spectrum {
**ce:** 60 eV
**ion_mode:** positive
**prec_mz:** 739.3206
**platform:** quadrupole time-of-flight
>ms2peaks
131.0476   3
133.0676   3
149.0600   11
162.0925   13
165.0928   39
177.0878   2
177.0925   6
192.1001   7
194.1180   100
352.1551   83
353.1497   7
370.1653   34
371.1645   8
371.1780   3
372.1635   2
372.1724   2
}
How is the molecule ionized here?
[2M+H]+
What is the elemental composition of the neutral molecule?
C21H23NO5
Detected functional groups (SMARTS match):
carboxylic acid, amide, methoxy, benzene ring
Identify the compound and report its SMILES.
COc1cc2c(cc1OC)CN(C(=O)CCc1ccc(C(=O)O)cc1)CC2
Can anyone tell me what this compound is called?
4-[3-(6,7-dimethoxy-1,2,3,4-tetrahydroisoquinolin-2-yl)-3-oxopropyl]benzoic acid
